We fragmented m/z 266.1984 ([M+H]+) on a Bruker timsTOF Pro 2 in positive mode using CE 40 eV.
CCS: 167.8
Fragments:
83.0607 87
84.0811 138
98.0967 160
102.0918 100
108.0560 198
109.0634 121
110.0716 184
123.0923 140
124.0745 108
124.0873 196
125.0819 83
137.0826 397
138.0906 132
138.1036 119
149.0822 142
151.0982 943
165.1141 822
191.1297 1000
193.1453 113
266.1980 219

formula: C13H23N5O
smiles: Cc1cc(N2CCN(CC(C)O)C(C)C2)nc(N)n1
name: 1-[4-(2-amino-6-methylpyrimidin-4-yl)-2-methylpiperazin-1-yl]propan-2-ol
